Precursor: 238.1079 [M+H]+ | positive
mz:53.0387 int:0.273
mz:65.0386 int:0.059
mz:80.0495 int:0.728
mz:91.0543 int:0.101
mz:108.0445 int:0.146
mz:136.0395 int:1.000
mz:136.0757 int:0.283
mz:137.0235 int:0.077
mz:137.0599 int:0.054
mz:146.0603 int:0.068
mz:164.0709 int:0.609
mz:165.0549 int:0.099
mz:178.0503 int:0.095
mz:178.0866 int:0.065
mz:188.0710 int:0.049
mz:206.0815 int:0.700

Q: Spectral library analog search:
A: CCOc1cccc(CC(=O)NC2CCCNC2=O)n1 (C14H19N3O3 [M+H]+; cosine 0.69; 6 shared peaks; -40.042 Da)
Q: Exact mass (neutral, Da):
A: 237.1001
Q: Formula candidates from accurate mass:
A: C12H15NO4 (+2.2 ppm), C9H16FNO5 (-2.6 ppm), C10H17F2NOS (+3.1 ppm), C13H11N5 (-3.5 ppm)
Q: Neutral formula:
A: C12H15NO4
Q: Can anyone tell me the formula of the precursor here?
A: C12H16NO4+
Q: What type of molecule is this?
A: Benzenoids > Benzene and substituted derivatives > Benzoic acids and derivatives
Q: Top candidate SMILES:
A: CCOc1cc(NC(C)=O)ccc1C(=O)OC
Q: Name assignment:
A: Ethopabate
Q: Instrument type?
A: Orbitrap ID-X, MSn scans merged into one pseudo-MS2
Q: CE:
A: stepped or merged NCE 15/20/40/60
